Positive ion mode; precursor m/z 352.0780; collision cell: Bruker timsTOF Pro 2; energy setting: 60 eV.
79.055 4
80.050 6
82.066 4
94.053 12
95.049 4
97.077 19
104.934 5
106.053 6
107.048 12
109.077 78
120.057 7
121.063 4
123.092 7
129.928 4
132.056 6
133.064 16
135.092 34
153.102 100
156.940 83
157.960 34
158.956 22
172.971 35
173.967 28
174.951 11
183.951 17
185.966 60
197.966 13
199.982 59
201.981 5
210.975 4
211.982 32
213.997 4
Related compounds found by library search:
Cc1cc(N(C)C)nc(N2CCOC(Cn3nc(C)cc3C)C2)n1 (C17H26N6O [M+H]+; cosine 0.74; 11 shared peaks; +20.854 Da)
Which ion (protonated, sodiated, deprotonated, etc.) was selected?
[M+H]+
Give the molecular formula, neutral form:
C14H18BrN5O
Q: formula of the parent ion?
C14H19BrN5O+
SMILES:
c1(C)cc(C)n(CC2CN(c3ncc(Br)cn3)CCO2)n1
